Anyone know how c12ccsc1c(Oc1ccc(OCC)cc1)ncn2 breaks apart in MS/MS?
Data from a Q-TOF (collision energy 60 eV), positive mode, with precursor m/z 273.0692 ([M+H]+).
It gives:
187.033 8
153.013 27 C6H5N2OS+
136.010 100 C6H4N2S+
135.002 24 C6H3N2S+
126.002 98
120.045 8
108.999 59
98.007 89
93.035 8 C6H5O+
92.026 5 C6H4O+
91.055 18 C7H7+
82.983 13
81.989 6
77.040 20 C6H5+
76.020 6
70.996 28
Ion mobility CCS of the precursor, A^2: 165.0
